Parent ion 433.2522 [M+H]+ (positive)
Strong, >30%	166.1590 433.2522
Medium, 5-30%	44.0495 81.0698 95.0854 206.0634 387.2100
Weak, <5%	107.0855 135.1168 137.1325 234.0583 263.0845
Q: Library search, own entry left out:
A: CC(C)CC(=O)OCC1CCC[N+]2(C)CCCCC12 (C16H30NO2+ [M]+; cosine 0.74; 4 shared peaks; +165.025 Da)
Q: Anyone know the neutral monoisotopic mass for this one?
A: 432.2447
Q: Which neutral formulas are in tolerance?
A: C24H36N2O3S (+0.6 ppm), C23H38ClFO4 (+1.5 ppm), C19H31F3N6O2 (-2.6 ppm), C18H38F2N2O5S (-4.7 ppm); 47 CHNOPSFCl formulas within 5 ppm
Q: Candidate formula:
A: C24H36N2O3S
Q: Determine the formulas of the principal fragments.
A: 387.2100 C22H31N2O2S+, 206.0634 C11H12NOS+, 166.1590 C11H20N+, 95.0854 C7H11+, 44.0495 C2H6N+
Q: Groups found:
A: ester; amide; tertiary amine; pyrrolidine; thiophene
Q: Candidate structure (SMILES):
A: CCOC(=O)c1c(NC(=O)CN2CC3(C)CC2CC(C)(C)C3)sc2c1CCC(C)C2
Q: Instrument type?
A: Orbitrap ID-X, MSn scans merged into one pseudo-MS2
Q: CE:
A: stepped or merged NCE 15/20/30/40/60
